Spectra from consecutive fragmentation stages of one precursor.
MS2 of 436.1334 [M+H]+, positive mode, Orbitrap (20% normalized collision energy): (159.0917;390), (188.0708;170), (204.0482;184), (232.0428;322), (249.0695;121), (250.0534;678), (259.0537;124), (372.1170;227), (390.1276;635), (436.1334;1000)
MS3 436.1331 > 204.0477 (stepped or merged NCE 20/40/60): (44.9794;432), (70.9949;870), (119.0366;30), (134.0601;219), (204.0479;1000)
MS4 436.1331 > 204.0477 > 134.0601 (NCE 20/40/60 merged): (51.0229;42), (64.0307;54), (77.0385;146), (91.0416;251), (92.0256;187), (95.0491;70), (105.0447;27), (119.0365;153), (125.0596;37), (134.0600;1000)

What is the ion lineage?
C23H22N3O4S+ -(C12H12N2O3)-> C11H10NOS+
FORMULA: C23H21N3O4S
SMILES: COc1cccc(-c2nc(CC(=O)NC(Cc3c[nH]c4ccccc34)C(=O)O)cs2)c1
